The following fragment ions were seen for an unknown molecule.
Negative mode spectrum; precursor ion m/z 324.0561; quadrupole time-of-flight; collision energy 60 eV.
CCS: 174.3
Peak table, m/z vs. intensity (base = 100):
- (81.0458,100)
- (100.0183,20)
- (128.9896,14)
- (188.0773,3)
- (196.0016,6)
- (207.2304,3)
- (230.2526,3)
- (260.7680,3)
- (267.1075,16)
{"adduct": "[M-H]-", "formula": "C14H13ClFN3O3", "groups": "carboxylic acid; amide; benzene ring; pyrazole; aryl fluoride; aryl chloride", "smiles": "Cn1nccc1C(=O)NC(CC(=O)O)c1ccc(Cl)c(F)c1"}
